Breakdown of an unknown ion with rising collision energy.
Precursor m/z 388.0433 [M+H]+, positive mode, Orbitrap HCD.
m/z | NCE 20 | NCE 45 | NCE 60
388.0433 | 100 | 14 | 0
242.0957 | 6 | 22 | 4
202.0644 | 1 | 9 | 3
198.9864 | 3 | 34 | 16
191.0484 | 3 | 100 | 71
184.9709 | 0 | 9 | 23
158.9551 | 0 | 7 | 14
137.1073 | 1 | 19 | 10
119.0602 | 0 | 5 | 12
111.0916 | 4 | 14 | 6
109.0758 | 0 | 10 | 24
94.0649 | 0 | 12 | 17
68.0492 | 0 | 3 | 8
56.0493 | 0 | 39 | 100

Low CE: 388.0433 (C13H19BrN5O2S+) most intense. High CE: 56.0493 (C3H6N+) most intense.
1. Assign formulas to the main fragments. 242.0957 C10H16N3O2S+; 198.9864 C7H8BrN2+; 184.9709 C6H6BrN2+; 158.9551 C4H4BrN2+; 119.0602 C7H7N2+; 111.0916 C6H11N2+; 109.0758 C6H9N2+; 94.0649 C6H8N+
2. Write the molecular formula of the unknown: C13H18BrN5O2S
3. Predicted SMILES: CCn1cc(S(=O)(=O)N2CC(Cn3cc(Br)cn3)C2)nc1C
